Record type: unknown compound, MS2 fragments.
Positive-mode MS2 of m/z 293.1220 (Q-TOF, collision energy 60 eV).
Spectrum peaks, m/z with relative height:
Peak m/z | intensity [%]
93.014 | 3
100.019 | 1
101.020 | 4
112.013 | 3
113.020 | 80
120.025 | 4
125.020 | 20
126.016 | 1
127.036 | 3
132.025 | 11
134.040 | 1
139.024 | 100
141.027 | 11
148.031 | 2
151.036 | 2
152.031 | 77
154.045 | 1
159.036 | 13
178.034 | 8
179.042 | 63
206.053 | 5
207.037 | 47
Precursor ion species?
[M+H]+
Formula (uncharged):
C14H14F2N4O
Propose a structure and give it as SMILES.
c1ccc(F)c(-n2ccc(C(=O)N3CCNCC3)n2)c1F
